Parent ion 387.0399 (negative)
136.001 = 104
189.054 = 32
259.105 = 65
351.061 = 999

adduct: [M+Cl]-
candidate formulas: C13H15F3N2O4S (+0.1 ppm), C9H20ClF2N4O2PS (+1.1 ppm), C18H21ClOS2 (-4.9 ppm); 67 CHNOPSFCl formulas within 5 ppm
formula: C13H15F3N2O4S
rdbe: 6
smiles: CC(C)CCNS(=O)(=O)c1ccc(-c2cc(C(F)(F)F)on2)o1
name: N-(3-METHYLBUTYL)-5-[5-(TRIFLUOROMETHYL)-1,2-OXAZOL-3-YL]FURAN-2-SULFONAMIDE
instrument: Orbitrap ID-X
collision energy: NCE 15%
